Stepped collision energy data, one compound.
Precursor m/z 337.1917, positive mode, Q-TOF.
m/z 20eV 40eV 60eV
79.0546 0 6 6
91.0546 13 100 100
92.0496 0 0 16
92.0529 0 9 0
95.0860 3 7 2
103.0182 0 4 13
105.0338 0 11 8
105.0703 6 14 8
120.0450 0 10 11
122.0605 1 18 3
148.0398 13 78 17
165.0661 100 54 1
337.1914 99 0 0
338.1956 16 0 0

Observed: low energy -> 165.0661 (C8H9N2O2+) base peak; high energy -> 91.0546 (C7H7+) base peak.
Q: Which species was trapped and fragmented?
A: [M+H]+
Q: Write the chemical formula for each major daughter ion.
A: 165.0661 C8H9N2O2+; 148.0398 C8H6NO2+; 122.0605 C7H8NO+; 120.0450 C7H6NO+; 105.0703 C8H9+; 105.0338 C7H5O+; 103.0182 C7H3O+; 92.0496 C6H6N+
Q: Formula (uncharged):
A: C21H24N2O2
Q: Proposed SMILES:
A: NC(=O)c1cccc(C(=O)NCC2(c3ccccc3)CCCCC2)c1
Q: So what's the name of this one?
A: N1-[(1-phenylcyclohexyl)methyl]benzene-1,3-dicarboxamide
